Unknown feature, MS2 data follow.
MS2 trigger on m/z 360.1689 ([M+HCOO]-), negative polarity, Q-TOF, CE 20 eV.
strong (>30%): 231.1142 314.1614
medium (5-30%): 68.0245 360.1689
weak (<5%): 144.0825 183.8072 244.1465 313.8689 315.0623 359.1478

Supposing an [M+HCOO]- ion, M works out to 360.1689 - 44.9982 = 315.1707 Da.
Accurate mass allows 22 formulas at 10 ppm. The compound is C16H21N5O2 (+3.7 ppm, 9 rings plus double bonds).
Observed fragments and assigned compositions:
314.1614 C16H20N5O2-, loss of formic acid from the adduct (CH2O2)
231.1142 C13H15N2O2-, loss of C4H7N3O2
68.0245 C2H2N3-, loss of C15H20N2O4
Likely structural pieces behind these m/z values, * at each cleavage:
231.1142 *C1(O)CCCN(C(=O)c2cncc(CC)c2)C1
68.0245 *n1ccnn1
Record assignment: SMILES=CCc1cncc(C(=O)N2CCCC(O)(Cn3ccnn3)C2)c1; formula=C16H21N5O2
